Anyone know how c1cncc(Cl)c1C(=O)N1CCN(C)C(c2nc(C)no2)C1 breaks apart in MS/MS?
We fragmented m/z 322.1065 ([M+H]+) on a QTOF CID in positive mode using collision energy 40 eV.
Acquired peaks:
intense: [98.084 [C5H10N2+] / 139.991 [C6H3ClNO+] / 202.098 [C11H12N3O+] / 238.075 [C11H13ClN3O+]]
moderate: [97.076 [C5H9N2+] / 111.995 [C5H3ClN+] / 113.003 / 114.011 [C5H5ClN+] / 159.055 [C9H7N2O+] / 159.079 / 174.103 [C10H12N3+] / 187.074]
Collision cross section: 173.4
